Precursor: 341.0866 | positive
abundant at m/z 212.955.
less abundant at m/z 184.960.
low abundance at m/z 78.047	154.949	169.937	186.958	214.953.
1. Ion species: [M+H]+
2. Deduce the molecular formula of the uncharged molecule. C15H21BrN2O2
3. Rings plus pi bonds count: 6
4. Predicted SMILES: COc1ccc(Br)c(C(=O)N2CCCC(C(C)N)C2)c1
5. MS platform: Bruker timsTOF Pro 2
6. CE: 40 eV
7. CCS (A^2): 168.7
